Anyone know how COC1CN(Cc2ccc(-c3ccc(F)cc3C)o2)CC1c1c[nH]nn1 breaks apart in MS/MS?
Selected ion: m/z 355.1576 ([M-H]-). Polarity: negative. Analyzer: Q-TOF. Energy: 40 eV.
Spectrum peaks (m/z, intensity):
- [106.041,11] <C5H4N3->
- [107.049,15] <C7H7O->
- [108.057,26] <C5H6N3->
- [109.028,10]
- [109.046,11] <C7H6F->
- [124.050,14] <C5H6N3O->
- [133.052,18] <C6H5N4->
- [135.067,100] <C6H7N4->
- [145.052,9] <C7H5N4->
- [161.041,9] <C10H6FO->
- [167.093,37] <C7H11N4O->
- [177.072,8] <C11H10FO->
- [184.056,7] <C12H7FN->
- [202.067,33] <C12H9FNO->
- [323.132,25] <C18H16FN4O->
- [355.158,32] <C19H20FN4O2->
CCS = 192.8
